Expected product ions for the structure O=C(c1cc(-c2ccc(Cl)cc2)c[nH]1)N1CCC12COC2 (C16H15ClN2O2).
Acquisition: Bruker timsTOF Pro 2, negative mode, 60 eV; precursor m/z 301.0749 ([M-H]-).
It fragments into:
strong (>30%): 201.022 [C11H6ClN2-] 176.028 [C10H7ClN-] 175.020
medium (5-30%): 174.012 [C10H5ClN-] 165.046 [C11H5N2-] 140.052 [C10H6N-] 115.032 90.035 [C6H4N-] 80.050 [C5H6N-] 65.998
weak (<5%): 227.018 202.042
